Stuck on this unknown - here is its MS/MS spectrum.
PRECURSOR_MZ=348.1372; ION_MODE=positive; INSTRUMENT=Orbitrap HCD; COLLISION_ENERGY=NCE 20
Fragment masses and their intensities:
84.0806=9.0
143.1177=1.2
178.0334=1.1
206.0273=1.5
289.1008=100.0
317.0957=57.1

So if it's [M+H]+, the molecule itself is 348.1372 - 1.0073 = 347.1299 Da.
Within 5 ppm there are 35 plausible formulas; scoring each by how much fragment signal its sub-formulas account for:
C12H22ClN7OS +1.2 ppm, 100%
C17H21N3O3S -1.3 ppm, 99%
C15H15F2N7O -2.0 ppm, 100%
C10H21N9OS2 -3.2 ppm, 100%
Tie-break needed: C17H21N3O3S = C15H15F2N7O on fragment coverage. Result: C17H21N3O3S (-1.3 ppm, RDBE 9).
Assigned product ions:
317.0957 C16H17N2O3S+, loss of methylamine (CH5N)
289.1008 C15H17N2O2S+, loss of C2H5NO
84.0806 C5H10N+, loss of C12H12N2O3S; tetrahydropyridinium (piperidine type)
For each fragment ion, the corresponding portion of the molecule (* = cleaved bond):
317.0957 *C(=O)C1CCCCN1C(=O)Cc1nc(-c2ccsc2)oc1C
289.1008 *C1CCCCN1C(=O)Cc1nc(-c2ccsc2)oc1C
84.0806 *C1CCCCN1*
Output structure c1(CC(=O)N2CCCCC2C(=O)NC)nc(-c2ccsc2)oc1C, formula C17H21N3O3S.
